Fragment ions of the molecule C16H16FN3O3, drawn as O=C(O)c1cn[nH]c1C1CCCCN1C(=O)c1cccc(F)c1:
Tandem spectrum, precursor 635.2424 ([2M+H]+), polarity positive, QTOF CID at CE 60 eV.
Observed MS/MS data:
>30%: 123.025 [C7H4FO+] 160.087 [C9H10N3+] | 5-30%: 133.077 161.072 178.096 [C9H12N3O+]
CCS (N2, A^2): 236.9
